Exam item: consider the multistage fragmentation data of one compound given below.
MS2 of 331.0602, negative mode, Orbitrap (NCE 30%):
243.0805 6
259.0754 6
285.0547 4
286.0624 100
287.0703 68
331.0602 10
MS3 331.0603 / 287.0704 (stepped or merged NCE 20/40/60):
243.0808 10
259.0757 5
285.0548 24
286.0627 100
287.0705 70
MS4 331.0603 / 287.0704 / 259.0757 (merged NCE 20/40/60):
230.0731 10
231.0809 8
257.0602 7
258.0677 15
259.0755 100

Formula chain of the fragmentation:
C20H11O5-, minus CO2 gives C19H11O3-, minus CO gives C18H11O2-
Adduct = [M-H]-
Formula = C20H12O5
Name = fluorescein
Smiles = O=C1OC2(c3ccc(O)cc3Oc3cc(O)ccc32)c2ccccc21
